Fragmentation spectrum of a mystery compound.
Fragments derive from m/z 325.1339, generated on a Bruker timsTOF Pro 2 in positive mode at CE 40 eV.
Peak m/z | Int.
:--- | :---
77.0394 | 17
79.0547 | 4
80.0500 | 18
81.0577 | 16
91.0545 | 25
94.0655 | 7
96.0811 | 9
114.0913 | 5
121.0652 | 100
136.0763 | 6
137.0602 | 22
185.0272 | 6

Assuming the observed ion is [M+H]+, M is 325.1339 - 1.0073 = 324.1266 Da.
We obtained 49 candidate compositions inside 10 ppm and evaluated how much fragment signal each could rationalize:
C14H18ClFN6 +0.2 ppm, 100%
C12H14F2N8O +2.3 ppm, 100%
C19H17FN2O2 -2.4 ppm, 100%
C14H20N4O3S +3.1 ppm, 100%
Fragment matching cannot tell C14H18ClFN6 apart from C14H20N4O3S; the correct formula is C14H20N4O3S (+3.1 ppm, RDBE 7).
Which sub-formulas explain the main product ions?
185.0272 C8H9O3S+, loss of C6H12N4
121.0652 C8H9O+, loss of C6H12N4O2S
91.0545 C7H7+, loss of C7H14N4O3S
79.0547 C6H7+, loss of C8H14N4O3S
77.0394 C6H5+, loss of C8H16N4O3S; phenyl
Fragment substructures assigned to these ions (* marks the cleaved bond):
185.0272 *S(=O)(=O)c1ccc(OC)cc1C
121.0652 *c1ccc(OC)cc1C
91.0545 *c1ccc(*)c(C)c1
The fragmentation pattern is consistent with COc1ccc(S(=O)(=O)NCc2cn(C(C)C)nn2)c(C)c1, formula C14H20N4O3S.
